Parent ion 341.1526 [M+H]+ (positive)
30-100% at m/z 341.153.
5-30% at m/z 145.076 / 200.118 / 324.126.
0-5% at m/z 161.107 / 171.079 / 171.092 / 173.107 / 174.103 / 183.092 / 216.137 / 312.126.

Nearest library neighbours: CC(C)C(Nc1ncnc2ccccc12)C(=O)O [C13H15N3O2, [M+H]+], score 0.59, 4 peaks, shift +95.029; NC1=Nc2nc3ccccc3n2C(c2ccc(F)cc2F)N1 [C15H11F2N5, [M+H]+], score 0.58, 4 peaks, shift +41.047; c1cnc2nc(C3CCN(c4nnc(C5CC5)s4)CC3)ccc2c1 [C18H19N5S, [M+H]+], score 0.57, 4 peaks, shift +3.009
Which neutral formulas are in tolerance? C19H21ClN4 (-0.4 ppm), C10H25N6O3PS (+2.0 ppm), C16H21F5O2 (-2.5 ppm), C17H20N6S (-5.0 ppm); 31 CHNOPSFCl formulas within 5 ppm
Neutral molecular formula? C19H21ClN4
So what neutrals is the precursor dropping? H3N (ammonia) to 324.126
What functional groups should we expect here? secondary amine; aniline nitrogen; benzene ring; piperidine; aryl chloride
In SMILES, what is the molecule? C(N=C1Nc2ccccc2NC12CCNCC2)c1cccc(Cl)c1
Proposed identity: Liproxstatin-1
Which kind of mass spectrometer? Orbitrap ID-X
CE: NCE 20
